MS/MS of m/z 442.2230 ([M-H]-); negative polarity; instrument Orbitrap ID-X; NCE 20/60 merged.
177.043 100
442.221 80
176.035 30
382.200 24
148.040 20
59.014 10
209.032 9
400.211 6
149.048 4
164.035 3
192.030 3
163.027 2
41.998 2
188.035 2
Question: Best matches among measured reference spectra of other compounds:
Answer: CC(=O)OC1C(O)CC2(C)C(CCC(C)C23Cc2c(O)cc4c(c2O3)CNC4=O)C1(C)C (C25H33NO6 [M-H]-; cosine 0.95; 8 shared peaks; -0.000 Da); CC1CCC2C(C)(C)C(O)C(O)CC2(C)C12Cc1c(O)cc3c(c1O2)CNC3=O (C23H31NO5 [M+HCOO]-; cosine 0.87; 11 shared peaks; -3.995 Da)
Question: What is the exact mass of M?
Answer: 443.2308
Question: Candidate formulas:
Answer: C25H33NO6 (-1.2 ppm), C16H35FN5O6P (-1.4 ppm), C23H33ClF3N3 (-2.8 ppm), C26H29N5O2 (-4.2 ppm), C21H34F5NOS (+4.8 ppm); 48 CHNOPSFCl formulas within 5 ppm
Question: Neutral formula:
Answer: C25H33NO6
Question: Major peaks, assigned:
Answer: 382.200 C23H28NO4-; 177.043 C9H7NO3-; 176.035 C9H6NO3-; 148.040 C8H6NO2-; 59.014 C2H3O2-
Question: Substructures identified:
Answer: ester, lactam, phenol, alcohol, benzene ring
Question: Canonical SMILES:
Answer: c12c(cc(O)c3c1OC1(C3)C(C)CCC3C(C)(C)C(O)C(OC(C)=O)CC31C)C(=O)NC2
Question: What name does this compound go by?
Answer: Stachyin A
